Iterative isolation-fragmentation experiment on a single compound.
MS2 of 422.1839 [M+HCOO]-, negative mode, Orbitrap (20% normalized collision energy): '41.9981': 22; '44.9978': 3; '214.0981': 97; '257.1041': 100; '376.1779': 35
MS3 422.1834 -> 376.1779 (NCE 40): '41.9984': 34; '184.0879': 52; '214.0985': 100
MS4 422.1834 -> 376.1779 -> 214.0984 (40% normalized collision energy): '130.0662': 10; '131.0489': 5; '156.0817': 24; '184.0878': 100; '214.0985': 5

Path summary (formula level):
C22H24N5O4- -(CH2O2)-> C21H22N5O2- -(C9H10N2O)-> C12H12N3O-
- Molecular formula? C21H23N5O2
- Putative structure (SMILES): [nH]1nc(-c2cccc(NC(=O)NCCc3ccncc3C)c2)c2c1CCOC2
